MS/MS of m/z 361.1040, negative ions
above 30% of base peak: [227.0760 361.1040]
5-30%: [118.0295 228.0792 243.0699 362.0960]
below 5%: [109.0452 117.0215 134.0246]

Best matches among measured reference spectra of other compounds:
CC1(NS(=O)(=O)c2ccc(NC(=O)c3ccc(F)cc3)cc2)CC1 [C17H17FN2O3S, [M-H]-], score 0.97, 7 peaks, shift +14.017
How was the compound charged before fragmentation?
[M-H]-
Which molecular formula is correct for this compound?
C18H19FN2O3S
Peak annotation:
118.0295 C7H4NO-
From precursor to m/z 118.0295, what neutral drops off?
C11H14FNO2S
Structural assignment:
Cc1cc(C(=O)Nc2ccc(S(=O)(=O)N3CCCC3)cc2)ccc1F
MS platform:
Bruker timsTOF Pro 2
Energy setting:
20/40/60 eV combined
Collision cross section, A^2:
190.0
